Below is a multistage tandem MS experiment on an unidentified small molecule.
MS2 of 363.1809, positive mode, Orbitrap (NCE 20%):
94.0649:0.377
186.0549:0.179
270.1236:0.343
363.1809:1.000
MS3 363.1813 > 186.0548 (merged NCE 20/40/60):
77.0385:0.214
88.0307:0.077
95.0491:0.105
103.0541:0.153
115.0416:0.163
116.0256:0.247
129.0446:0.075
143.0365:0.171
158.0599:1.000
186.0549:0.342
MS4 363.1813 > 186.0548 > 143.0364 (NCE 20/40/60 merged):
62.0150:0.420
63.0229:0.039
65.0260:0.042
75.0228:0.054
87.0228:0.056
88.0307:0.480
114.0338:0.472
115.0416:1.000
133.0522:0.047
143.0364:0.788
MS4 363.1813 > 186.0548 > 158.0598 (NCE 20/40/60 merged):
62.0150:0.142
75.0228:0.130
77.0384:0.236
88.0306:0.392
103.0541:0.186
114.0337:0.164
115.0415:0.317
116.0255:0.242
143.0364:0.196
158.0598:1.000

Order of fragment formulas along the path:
C21H23N4O2+ -(C10H15N3)-> C11H8NO2+ -(C2H3O)-> C9H5NO+
C21H23N4O2+ -(C10H15N3)-> C11H8NO2+ -(CO)-> C10H8NO+
Give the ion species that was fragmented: [M+H]+. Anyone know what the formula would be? C21H22N4O2. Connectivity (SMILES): COc1ccc2nccc(C(=O)N3CCN(Cc4cccnc4)CC3)c2c1.
